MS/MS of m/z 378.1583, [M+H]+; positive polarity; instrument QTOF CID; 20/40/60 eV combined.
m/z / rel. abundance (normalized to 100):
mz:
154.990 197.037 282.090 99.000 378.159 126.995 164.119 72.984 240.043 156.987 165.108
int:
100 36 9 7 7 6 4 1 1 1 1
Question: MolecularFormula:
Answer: C19H24ClN3O3
Question: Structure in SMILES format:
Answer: Cc1nn(C)cc1C1OCCC1NC(=O)c1ccc(OC(C)C)cc1Cl
